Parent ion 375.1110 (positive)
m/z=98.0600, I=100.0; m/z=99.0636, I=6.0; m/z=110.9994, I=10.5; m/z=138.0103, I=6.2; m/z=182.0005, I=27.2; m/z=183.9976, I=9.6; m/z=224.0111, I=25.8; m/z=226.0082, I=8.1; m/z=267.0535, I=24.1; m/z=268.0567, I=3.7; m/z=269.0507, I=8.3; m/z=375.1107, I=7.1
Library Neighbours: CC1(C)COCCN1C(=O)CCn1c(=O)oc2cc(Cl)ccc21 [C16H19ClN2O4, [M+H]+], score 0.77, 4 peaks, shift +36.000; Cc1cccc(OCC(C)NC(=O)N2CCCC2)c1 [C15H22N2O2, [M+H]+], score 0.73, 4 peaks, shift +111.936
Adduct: [M+H]+
Candidate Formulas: C10H21ClFN6O4P (+0.7 ppm), C19H19ClN2O4 (+1.0 ppm), C15H20FN2O6P (-1.5 ppm), C18H24Cl2O4 (-3.9 ppm); 143 CHNOPSFCl formulas within 10 ppm
Formula: C19H19ClN2O4
Precursor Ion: C19H20ClN2O4+
Groups: amide; benzene ring; aryl chloride
Smiles: Cc1ccc(OCCNC(=O)CCn2c(=O)oc3cc(Cl)ccc32)cc1
Name: 3-(6-chloro-2-oxo-2,3-dihydro-1,3-benzoxazol-3-yl)-N-[2-(4-methylphenoxy)ethyl]propanamide
Instrument: Bruker timsTOF Pro 2
Collision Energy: 20/40/60 eV combined
Ccs: 192.7
